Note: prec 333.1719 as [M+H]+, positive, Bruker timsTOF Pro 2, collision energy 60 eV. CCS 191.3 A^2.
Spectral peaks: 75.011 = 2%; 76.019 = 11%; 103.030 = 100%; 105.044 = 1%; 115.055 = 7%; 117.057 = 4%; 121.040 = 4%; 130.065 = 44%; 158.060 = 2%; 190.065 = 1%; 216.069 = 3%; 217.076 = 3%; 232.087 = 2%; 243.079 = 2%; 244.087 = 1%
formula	C20H20N4O
smiles	N#Cc1ccc(C(=O)N2CCc3c(CN4CCCC4)cccc32)nc1
name	6-{4-[(pyrrolidin-1-yl)methyl]-2,3-dihydro-1H-indole-1-carbonyl}pyridine-3-carbonitrile
